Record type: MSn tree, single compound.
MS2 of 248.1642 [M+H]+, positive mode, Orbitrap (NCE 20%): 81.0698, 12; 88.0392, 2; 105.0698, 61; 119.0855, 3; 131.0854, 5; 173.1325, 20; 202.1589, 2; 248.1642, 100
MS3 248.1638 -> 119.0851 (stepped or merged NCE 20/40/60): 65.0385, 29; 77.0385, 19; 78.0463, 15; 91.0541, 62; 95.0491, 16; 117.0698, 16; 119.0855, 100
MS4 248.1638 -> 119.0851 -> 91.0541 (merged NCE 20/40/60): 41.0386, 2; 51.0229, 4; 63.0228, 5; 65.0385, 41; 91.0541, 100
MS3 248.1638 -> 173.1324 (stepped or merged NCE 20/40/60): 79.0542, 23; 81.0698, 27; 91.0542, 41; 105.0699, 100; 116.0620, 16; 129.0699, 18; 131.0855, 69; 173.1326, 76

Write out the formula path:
C15H22NO2+ -(C6H11NO2)-> C9H11+ -(C2H4)-> C7H7+
C15H22NO2+ -(C2H5NO2)-> C13H17+
Formula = C15H21NO2
Smiles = c1cc(C2C(C)CCCN2CC(=O)O)ccc1C
